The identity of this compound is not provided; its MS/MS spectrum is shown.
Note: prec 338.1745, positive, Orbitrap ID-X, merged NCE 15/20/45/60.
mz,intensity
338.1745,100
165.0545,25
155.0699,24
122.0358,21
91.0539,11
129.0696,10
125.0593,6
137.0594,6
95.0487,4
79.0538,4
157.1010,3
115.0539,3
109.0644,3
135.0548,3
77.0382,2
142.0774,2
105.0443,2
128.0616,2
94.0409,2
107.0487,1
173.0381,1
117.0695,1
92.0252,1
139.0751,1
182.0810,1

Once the [M+H]+ adduct is accounted for, M = 338.1745 - 1.0073 = 337.1672 Da.
Candidates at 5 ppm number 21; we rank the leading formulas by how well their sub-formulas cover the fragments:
C21H23NO3 -1.7 ppm, 95%
C11H21F2N7O3 -0.5 ppm, 68%
C12H25FN5O3P -2.0 ppm, 68%
C19H25F2NS -1.0 ppm, 64%
C15H24N5O2P +1.4 ppm, 64%
The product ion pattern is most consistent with C21H23NO3 (mass error -1.7 ppm, RDBE 11).
Consistent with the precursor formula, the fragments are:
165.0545 C9H9O3+, loss of C12H15N
137.0594 C8H9O2+, loss of C13H15NO
129.0696 C10H9+, loss of C11H15NO3
125.0593 C7H9O2+, loss of C14H15NO
122.0358 C7H6O2+, loss of C14H18NO
95.0487 C6H7O+, loss of C15H17NO2
91.0539 C7H7+, loss of C14H17NO3; benzyl/tropylium
Record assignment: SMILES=COc1cc(OC)cc(C(=O)N2CC3(CC(c4ccccc4)C3)C2)c1; formula=C21H23NO3
